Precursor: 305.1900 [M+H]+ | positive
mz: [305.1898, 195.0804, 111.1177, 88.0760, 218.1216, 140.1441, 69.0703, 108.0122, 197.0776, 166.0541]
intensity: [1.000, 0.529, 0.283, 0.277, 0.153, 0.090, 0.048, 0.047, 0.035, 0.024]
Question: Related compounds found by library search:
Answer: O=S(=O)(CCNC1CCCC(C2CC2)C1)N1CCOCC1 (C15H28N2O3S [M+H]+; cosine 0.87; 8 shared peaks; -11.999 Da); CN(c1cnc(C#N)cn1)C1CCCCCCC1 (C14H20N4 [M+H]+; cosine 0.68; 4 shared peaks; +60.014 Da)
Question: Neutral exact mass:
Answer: 304.1821
Question: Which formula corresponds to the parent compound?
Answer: C14H28N2O3S
Question: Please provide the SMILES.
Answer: O=S(=O)(CCNC1CCCC(C)C1C)N1CCOCC1
Question: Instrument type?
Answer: Bruker timsTOF Pro 2
Question: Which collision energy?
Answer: 20 eV
Question: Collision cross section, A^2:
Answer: 173.5
